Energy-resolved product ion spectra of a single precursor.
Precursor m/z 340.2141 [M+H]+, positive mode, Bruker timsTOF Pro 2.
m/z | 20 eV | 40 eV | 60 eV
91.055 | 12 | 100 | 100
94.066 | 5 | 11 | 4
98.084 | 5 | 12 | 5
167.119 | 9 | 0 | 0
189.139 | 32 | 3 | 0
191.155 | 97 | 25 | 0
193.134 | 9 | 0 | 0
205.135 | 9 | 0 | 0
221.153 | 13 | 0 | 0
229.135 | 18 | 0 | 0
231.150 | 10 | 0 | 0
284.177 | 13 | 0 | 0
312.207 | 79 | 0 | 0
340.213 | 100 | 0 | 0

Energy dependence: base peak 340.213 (C19H26N5O+) at low CE -> 91.055 (C7H7+) at high CE.
Which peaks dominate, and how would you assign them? 229.135 C14H17N2O+, 191.155 C12H19N2+, 189.139 C12H17N2+, 98.084 C5H10N2+, 94.066 C6H8N+, 91.055 C7H7+
Formula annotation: C19H25N5O
Annotated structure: O=C(Cn1cc(C2CC2)nn1)N1CCCN(Cc2ccccc2)CC1
Compound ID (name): 1-(4-benzyl-1,4-diazepan-1-yl)-2-(4-cyclopropyl-1H-1,2,3-triazol-1-yl)ethan-1-one
